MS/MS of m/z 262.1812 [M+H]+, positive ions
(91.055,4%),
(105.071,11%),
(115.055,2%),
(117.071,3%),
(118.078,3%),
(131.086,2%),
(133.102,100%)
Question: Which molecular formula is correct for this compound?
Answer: C16H23NO2
Question: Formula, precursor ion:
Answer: C16H24NO2+
Question: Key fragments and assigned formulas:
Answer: 133.102 C10H13+, 105.071 C8H9+, 91.055 C7H7+
Question: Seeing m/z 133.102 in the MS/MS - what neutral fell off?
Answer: C6H11NO2
Question: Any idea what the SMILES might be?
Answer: Cc1cc(C)c(CN2CCCC(C(=O)O)C2)c(C)c1
Question: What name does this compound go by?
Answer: 1-[(2,4,6-trimethylphenyl)methyl]piperidine-3-carboxylic acid
Question: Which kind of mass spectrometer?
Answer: Bruker timsTOF Pro 2
Question: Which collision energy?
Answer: 40 eV
